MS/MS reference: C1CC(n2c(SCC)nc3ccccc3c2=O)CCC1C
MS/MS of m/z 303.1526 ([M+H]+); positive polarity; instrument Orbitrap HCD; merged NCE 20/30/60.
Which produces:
tall (above 30% of base peak) at m/z 162.0008 [C8H4NOS+], 207.0591 [C10H11N2OS+].
medium (5-30%) at m/z 179.0276 [C8H7N2OS+].
short (below 5%) at m/z 55.0542 [C4H7+], 145.0396 [C8H5N2O+].
